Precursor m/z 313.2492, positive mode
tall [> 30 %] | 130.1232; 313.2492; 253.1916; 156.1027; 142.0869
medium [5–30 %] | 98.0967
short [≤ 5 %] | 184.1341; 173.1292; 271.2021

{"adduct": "[M+H]+", "formula": "C17H32N2O3", "groups": "methoxy; urea; piperidine", "smiles": "CC1CCN(C(=O)NC2CCC(OC(C)C)CC2)CC1OC", "instrument": "Bruker timsTOF Pro 2", "collision_energy": "20 eV", "ccs": "177.8"}
